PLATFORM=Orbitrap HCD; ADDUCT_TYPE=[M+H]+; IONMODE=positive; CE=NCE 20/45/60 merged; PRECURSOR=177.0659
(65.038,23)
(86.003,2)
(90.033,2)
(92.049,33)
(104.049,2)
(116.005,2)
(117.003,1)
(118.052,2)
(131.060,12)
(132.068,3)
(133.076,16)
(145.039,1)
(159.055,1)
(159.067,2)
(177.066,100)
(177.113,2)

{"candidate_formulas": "C9H8N2O2 (+0.3 ppm)", "formula": "C9H8N2O2", "precursor_ion": "C9H9N2O2+", "fragments": "133.076 C8H9N2+, 132.068 C8H8N2+, 131.060 C8H7N2+", "neutral_losses": "CO2 (carbon dioxide) to 133.076, CH2O2 (formic acid (or H2O + CO)) to 131.060", "rdbe": "7", "groups": "carboxylic acid, benzene ring, imidazole", "smiles": "Cn1cnc2cc(C(=O)O)ccc21"}
